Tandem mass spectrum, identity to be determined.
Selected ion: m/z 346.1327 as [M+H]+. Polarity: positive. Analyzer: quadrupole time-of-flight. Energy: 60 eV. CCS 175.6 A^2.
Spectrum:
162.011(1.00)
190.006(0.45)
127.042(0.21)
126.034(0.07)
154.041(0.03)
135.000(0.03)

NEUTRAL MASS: 345.1244
FRAGMENTS: 190.006 C10H5ClNO+, 162.011 C9H5ClN+, 127.042 C9H5N+
FORMULA: C18H20ClN3O2
GROUPS: amide; benzene ring; pyridine; piperidine; aryl chloride
SMILES: C1CCC(CCC(N)=O)CN1C(=O)c1cc(Cl)cc2cccnc12
NAME: 3-[1-(6-chloroquinoline-8-carbonyl)piperidin-3-yl]propanamide
